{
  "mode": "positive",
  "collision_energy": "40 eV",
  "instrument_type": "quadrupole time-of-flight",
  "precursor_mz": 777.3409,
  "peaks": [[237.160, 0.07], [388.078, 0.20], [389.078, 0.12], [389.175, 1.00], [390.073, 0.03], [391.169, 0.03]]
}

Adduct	[2M+H]+
Neutral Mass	388.1666
Formula	C20H25ClN4O2
Groups	amide, secondary amine, benzene ring, piperidine, aryl chloride
Smiles	O=C(CCc1nc(-c2ccc(Cl)cc2)no1)N1CCC2(CCNCC2)CC1
Name	3-[3-(4-chlorophenyl)-1,2,4-oxadiazol-5-yl]-1-{3,9-diazaspiro[5.5]undecan-3-yl}propan-1-one
